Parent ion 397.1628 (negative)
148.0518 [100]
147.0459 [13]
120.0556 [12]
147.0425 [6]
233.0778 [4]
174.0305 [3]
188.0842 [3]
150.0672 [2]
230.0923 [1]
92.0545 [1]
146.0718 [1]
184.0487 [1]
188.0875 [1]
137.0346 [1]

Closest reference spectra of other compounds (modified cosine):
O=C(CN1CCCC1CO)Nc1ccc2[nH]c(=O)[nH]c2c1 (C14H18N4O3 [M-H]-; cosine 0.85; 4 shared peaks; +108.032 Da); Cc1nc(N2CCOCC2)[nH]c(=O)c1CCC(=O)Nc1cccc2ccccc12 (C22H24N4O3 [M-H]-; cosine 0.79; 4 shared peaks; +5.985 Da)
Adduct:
[M-H]-
Candidate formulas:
C19H22N6O4 (-0.4 ppm), C19H27F5OS (-0.5 ppm), C11H26N8O6S (+1.2 ppm), C19H33ClF2S2 (+5.1 ppm); 112 CHNOPSFCl formulas within 10 ppm
So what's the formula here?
C19H22N6O4
Proposed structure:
Cc1nc(N2CCOCC2)[nH]c(=O)c1CCC(=O)Nc1ccc2[nH]c(=O)[nH]c2c1
Instrument:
Bruker timsTOF Pro 2
Energy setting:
60 eV
CCS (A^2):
204.3
